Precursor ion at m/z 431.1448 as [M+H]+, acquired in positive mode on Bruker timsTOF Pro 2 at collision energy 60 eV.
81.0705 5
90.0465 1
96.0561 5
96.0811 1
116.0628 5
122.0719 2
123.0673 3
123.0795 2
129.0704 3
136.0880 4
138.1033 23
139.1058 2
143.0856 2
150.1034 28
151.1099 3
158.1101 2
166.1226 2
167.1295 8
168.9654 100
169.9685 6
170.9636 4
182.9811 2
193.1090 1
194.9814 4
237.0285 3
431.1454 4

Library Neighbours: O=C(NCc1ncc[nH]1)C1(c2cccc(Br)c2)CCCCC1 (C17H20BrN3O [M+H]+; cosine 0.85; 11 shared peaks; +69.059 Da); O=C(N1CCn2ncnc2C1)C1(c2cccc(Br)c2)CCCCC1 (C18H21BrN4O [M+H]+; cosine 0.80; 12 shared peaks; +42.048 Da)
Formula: C21H27BrN4O
Smiles: C(=O)(NCc1nnc2n1CCCCC2)C1(c2cccc(Br)c2)CCCCC1
